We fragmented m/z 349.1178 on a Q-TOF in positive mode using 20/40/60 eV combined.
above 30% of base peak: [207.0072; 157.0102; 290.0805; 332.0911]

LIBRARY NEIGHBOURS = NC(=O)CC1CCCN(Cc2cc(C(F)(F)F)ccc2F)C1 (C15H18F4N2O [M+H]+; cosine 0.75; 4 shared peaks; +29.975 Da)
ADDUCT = [M+H]+
CANDIDATE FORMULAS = C12H18ClFN6O3 (-2.2 ppm), C15H16F4N2O3 (+2.4 ppm), C21H17FN2S (+2.5 ppm), C13H21FN4O2S2 (+4.4 ppm), C15H19ClF6 (+7.4 ppm); 98 CHNOPSFCl formulas within 10 ppm
FORMULA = C15H16F4N2O3
PRECURSOR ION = C15H17F4N2O3+
SMILES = Fc1cc(OC(F)F)cc(F)c1C(=O)N1CCCCC1CC(N)=O
NAME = 2-{1-[4-(difluoromethoxy)-2,6-difluorobenzoyl]piperidin-2-yl}acetamide
